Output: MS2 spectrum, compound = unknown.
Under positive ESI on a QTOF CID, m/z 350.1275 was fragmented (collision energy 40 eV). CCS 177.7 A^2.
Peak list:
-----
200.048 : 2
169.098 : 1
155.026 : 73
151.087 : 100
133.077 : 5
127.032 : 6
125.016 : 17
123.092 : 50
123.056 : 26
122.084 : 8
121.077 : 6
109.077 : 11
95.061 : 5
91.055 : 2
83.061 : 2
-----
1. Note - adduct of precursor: [M+H]+
2. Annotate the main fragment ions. 155.026 C8H8ClO+, 151.087 C8H11N2O+, 125.016 C7H6Cl+, 123.092 C7H11N2+, 123.056 C6H7N2O+
3. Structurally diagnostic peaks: 125.016 = chlorobenzyl
4. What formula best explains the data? C17H20ClN3O3
5. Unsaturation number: 9
6. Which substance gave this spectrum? 2-(2-chloro-6-methoxyphenyl)-N-[3-(4-methyl-1H-imidazol-2-yl)oxolan-3-yl]acetamide
7. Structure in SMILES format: COc1cccc(Cl)c1CC(=O)NC1(c2nc(C)c[nH]2)CCOC1
